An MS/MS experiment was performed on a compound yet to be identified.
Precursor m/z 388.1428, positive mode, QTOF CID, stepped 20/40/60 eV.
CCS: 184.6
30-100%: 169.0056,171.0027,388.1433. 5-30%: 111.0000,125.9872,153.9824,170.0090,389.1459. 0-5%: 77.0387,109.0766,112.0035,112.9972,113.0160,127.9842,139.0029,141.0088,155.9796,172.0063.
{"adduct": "[M+H]+", "precursor_ion": "C20H23ClN3O3+", "fragments": "169.0056 C8H6ClO2+, 111.0000 C6H4Cl+, 77.0387 C6H5+", "formula": "C20H22ClN3O3", "name": "1-(5-chloro-2-methoxybenzoyl)-N-[(pyridin-3-yl)methyl]piperidine-4-carboxamide", "smiles": "C1CC(C(=O)NCc2cccnc2)CCN1C(=O)c1cc(Cl)ccc1OC"}
